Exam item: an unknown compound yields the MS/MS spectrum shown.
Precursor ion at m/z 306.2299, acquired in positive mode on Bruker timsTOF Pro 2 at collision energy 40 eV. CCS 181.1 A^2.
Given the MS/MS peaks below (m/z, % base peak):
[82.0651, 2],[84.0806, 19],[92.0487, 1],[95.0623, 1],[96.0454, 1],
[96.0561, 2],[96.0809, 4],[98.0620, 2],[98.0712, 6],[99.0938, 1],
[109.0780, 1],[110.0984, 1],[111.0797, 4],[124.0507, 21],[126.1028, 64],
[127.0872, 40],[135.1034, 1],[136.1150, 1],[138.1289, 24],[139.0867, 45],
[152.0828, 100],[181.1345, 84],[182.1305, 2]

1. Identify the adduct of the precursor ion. [M+H]+
2. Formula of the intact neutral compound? C16H27N5O
3. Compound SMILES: CCc1cc(NC(=O)NC2CCN(CC3CC3)CC2)n(C)n1
